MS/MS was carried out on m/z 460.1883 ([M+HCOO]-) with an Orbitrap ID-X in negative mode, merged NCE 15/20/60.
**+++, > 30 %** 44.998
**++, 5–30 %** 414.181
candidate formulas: C22H26FN3O4 (-1.5 ppm), C17H29N5O5S (+2.8 ppm), C13H29N5O10 (-3.2 ppm), C12H27ClF5N7O (+3.7 ppm), C15H23F6N7 (-4.4 ppm); 55 CHNOPSFCl formulas within 5 ppm
formula: C22H26FN3O4
rdbe: 11
groups: amide, alcohol, tertiary amine, aniline nitrogen, benzene ring, piperazine, aryl fluoride
smiles: O=C(NCCN1CCN(c2cccc3c2OCC(CO)O3)CC1)c1ccc(F)cc1
name: Flesinoxan
